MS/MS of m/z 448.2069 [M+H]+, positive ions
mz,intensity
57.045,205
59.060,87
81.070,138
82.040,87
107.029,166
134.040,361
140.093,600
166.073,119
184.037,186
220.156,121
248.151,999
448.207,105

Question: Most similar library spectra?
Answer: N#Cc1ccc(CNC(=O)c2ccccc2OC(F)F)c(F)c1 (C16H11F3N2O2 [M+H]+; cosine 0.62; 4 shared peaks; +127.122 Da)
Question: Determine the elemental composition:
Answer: C21H24F3N7O
Question: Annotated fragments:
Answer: 248.151 C12H18N5O+; 140.093 C5H10N5+; 134.040 C8H5FN+
Question: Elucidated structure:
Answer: CNc1nc(C)nc(NC2CCCC(C(=O)NCc3ccc(C#N)cc3C(F)(F)F)C2)n1
Question: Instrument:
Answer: Orbitrap ID-X, MSn scans merged into one pseudo-MS2
Question: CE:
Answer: stepped or merged NCE 20/40/45/60
